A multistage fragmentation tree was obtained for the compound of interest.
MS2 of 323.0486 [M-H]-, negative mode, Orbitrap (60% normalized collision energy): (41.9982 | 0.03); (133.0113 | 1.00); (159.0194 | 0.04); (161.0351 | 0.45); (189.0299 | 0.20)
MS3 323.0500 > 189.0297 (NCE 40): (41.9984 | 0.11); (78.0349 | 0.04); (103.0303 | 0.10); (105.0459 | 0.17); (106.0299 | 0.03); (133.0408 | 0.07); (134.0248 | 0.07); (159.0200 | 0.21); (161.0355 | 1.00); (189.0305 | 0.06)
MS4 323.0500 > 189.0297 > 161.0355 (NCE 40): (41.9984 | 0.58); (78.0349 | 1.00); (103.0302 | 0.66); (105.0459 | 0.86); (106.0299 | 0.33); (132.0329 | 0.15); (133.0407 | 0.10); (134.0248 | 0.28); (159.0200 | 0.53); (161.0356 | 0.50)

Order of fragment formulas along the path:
C17H11N2O3S- -(C8H6S)-> C9H5N2O3- -(CO)-> C8H5N2O2-
Formula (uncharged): C17H12N2O3S. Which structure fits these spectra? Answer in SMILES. C1(=O)COc2ccc(NC(=O)c3cc4ccccc4s3)cc2N1.
